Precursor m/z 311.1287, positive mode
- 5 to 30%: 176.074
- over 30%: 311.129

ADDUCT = [M+H]+
CANDIDATE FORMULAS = C12H24ClN2O3P (+0.4 ppm), C12H18N6O2S (+0.7 ppm), C11H20ClFN4O3 (+2.0 ppm), C10H20FN4O4P (+2.6 ppm), C9H16F2N6O4 (+4.2 ppm); 20 CHNOPSFCl formulas within 5 ppm
FORMULA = C12H18N6O2S
FRAGMENTS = 176.074 C7H14NO2S+
NAME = N-[(1-methanesulfonylpiperidin-4-yl)methyl]-1H-pyrazolo[3,4-d]pyrimidin-4-amine
SMILES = CS(=O)(=O)N1CCC(CNc2ncnc3[nH]ncc23)CC1
INSTRUMENT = Orbitrap ID-X
COLLISION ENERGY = NCE 20%
